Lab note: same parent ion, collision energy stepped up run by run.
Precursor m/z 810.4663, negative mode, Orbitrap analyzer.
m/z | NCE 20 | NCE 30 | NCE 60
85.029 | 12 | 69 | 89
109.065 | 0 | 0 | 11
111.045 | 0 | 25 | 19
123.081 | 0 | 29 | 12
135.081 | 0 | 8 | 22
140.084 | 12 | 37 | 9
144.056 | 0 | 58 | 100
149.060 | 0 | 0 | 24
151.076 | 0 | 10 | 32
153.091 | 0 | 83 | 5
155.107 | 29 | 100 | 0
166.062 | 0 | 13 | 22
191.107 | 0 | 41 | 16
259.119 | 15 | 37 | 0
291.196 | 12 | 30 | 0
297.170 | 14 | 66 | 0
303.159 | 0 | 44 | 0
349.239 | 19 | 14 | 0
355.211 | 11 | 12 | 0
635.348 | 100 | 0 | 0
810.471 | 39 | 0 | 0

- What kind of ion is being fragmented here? [M-H]-
- Determine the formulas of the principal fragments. 123.081 C8H11O-, 111.045 C6H7O2-, 109.065 C7H9O-, 85.029 C4H5O2-
- What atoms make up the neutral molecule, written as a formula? C43H65N5O10
- What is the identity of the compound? Telithromycin
- Propose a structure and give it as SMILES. CCC1OC(=O)C(C)C(=O)C(C)C(OC2OC(C)CC(N(C)C)C2O)C(C)(OC)CC(C)C(=O)C(C)C2N(CCCCn3cnc(-c4cccnc4)c3)C(=O)OC12C
